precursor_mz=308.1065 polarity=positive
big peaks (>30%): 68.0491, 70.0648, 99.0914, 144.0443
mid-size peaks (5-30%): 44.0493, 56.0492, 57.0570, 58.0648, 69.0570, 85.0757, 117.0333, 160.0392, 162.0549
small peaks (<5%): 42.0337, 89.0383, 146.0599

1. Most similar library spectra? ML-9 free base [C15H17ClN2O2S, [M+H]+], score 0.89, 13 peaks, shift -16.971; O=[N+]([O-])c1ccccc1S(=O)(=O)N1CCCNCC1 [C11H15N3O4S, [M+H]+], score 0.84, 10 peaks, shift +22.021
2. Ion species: [M+H]+
3. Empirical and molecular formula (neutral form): C14H17N3O3S
4. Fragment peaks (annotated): 144.0443 C9H6NO+; 99.0914 C5H11N2+; 85.0757 C4H9N2+; 70.0648 C4H8N+; 68.0491 C4H6N+; 58.0648 C3H8N+; 56.0492 C3H6N+; 44.0493 C2H6N+
5. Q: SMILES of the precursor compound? C1CN(S(=O)(=O)c2cccc3c(=O)[nH]ccc23)CCCN1
6. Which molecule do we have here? Hydroxyfasudil
7. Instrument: Orbitrap ID-X
8. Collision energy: 60% (normalized)
